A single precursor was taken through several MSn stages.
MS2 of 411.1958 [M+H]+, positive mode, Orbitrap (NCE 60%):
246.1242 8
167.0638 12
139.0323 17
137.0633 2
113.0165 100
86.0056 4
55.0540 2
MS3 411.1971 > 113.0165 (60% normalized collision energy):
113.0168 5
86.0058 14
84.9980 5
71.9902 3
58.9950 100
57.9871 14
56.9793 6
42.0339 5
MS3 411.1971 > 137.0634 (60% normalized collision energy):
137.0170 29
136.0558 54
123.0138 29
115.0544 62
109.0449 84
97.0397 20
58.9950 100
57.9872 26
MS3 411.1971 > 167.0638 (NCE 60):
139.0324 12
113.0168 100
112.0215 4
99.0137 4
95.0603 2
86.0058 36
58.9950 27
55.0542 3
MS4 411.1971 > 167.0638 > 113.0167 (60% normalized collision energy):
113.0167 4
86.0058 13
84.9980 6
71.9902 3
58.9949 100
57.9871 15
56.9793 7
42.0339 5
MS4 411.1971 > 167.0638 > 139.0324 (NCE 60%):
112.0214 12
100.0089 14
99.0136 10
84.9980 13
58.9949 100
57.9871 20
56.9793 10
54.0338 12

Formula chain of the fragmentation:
C21H27N6OS+ -(C17H22N4O)-> C4H5N2S+
C21H27N6OS+ -(C13H16N4O)-> C8H11N2S+ -(C4H6)-> C4H5N2S+
C21H27N6OS+ -(C13H16N4O)-> C8H11N2S+ -(C2H4)-> C6H7N2S+
What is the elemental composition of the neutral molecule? C21H26N6OS. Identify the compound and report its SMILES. Cc1nc(C(=O)NC2CCN(c3nccs3)CC2)nn1-c1ccccc1C(C)C.
